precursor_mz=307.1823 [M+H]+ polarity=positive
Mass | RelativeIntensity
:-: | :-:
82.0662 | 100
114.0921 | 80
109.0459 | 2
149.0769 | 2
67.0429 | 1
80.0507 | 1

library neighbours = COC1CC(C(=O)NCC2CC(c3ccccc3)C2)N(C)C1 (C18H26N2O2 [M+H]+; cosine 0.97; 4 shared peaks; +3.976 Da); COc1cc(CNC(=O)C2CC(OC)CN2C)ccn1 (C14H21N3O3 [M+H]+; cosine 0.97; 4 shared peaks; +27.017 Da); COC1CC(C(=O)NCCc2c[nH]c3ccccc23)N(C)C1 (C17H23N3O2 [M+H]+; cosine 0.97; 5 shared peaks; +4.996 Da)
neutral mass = 306.1744
formula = C17H23FN2O2
smiles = COC1CC(C(=O)NCC2(c3cccc(F)c3)CC2)N(C)C1
instrument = Bruker timsTOF Pro 2
collision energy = 40 eV
ccs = 172.1
